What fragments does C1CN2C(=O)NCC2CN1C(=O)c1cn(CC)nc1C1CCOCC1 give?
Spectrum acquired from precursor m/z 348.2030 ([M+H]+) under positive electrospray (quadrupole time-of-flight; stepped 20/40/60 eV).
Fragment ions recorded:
strong (>30%): 207.114
medium (5-30%): 348.204 189.103 179.119 177.103 163.093 161.108 151.124 133.077 106.066
weak (<5%): 137.072 135.093
